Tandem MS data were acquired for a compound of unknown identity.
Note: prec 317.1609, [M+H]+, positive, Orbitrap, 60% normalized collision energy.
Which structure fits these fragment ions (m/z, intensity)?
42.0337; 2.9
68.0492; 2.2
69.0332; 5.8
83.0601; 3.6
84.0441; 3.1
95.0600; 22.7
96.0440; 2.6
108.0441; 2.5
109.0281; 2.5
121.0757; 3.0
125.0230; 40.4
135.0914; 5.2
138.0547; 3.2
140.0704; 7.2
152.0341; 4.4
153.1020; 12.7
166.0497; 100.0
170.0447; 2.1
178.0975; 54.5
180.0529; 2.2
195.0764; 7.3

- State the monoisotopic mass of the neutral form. 316.1535
- What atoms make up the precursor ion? C16H21N4O3+
- Peak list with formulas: 195.0764 C9H11N2O3+, 178.0975 C9H12N3O+, 166.0497 C8H8NO3+, 153.1020 C8H13N2O+, 95.0600 C5H7N2+
- Give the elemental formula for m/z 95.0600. C5H7N2+
- Which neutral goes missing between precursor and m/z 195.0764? C7H10N2
- Deduce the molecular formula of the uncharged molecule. C16H20N4O3
- RDB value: 9
- Which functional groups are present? amide, methoxy, pyridine, pyrazole
- Identify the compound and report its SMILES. COc1cc(=O)n(C)cc1C(=O)N1CC(Cn2cc(C)cn2)C1
